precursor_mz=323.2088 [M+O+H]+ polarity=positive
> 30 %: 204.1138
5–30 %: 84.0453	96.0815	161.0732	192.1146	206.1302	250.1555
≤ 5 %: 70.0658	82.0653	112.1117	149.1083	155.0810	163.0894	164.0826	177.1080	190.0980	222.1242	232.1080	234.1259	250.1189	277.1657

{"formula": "C16H26N4O2", "fragments": "206.1302 C11H16N3O+; 204.1138 C11H14N3O+; 192.1146 C10H14N3O+", "smiles": "COCc1nn(C)cc1C(=O)N1CCC2(CCN(C)CC2)C1", "instrument": "Bruker timsTOF Pro 2", "collision_energy": "40 eV", "ccs": "173.0"}
